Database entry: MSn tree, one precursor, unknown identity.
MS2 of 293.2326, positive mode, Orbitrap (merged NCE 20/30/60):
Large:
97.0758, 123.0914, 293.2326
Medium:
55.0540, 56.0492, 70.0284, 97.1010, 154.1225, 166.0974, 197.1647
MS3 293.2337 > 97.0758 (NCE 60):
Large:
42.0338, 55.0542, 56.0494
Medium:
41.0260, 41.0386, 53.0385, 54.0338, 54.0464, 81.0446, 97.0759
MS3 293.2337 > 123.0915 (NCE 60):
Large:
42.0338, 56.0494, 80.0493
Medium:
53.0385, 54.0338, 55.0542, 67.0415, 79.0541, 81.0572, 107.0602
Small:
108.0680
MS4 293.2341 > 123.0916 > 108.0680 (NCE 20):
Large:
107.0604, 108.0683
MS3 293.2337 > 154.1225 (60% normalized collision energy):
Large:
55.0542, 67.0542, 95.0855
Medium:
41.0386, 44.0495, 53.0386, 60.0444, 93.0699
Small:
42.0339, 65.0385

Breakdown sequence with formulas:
C16H29N4O+ -(C11H20N2O)-> C5H9N2+
C16H29N4O+ -(C9H18N2O)-> C7H11N2+ -(CH3)-> C6H8N2+
C16H29N4O+ -(C7H13N3)-> C9H16NO+
{"adduct": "[M+H]+", "formula": "C16H28N4O", "name": "1-(cyclohexylmethyl)-3-[1-(1,5-dimethyl-1H-pyrazol-4-yl)ethyl]-1-methylurea", "smiles": "Cc1c(C(C)NC(=O)N(C)CC2CCCCC2)cnn1C"}
